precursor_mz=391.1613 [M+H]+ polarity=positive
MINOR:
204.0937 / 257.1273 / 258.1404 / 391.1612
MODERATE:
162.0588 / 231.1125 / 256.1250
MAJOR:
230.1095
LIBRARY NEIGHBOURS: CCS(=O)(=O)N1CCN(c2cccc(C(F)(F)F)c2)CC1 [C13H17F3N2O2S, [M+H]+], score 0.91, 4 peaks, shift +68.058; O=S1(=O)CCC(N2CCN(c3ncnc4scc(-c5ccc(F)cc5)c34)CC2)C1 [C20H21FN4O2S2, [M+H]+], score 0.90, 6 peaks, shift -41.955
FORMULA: C19H23FN4O2S
SMILES: Cc1cnc(N2CCN(C3CCS(=O)(=O)C3)CC2)nc1-c1ccccc1F
NAME: 3-{4-[4-(2-fluorophenyl)-5-methylpyrimidin-2-yl]piperazin-1-yl}-1lambda6-thiolane-1,1-dione
INSTRUMENT: Bruker timsTOF Pro 2
COLLISION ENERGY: 40 eV
CCS: 187.7
